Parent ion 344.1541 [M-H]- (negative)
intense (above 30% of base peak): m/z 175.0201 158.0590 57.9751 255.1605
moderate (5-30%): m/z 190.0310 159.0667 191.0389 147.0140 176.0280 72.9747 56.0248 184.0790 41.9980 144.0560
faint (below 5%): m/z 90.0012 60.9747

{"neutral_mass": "345.1623", "candidate_formulas": "C9H27N7O3S2 (-0.9 ppm), C17H23N5OS (-2.8 ppm), C11H28ClN5O3S (+3.6 ppm), C9H25ClFN9S (-3.6 ppm); 23 CHNOPSFCl formulas within 5 ppm", "formula": "C17H23N5OS", "precursor_ion": "C17H22N5OS-", "groups": "amide, thioether, benzene ring", "smiles": "c1cccc(-c2nnc(SCC(=O)NC3CCCCC3C)n2N)c1", "instrument": "Orbitrap ID-X", "collision_energy": "NCE 60"}
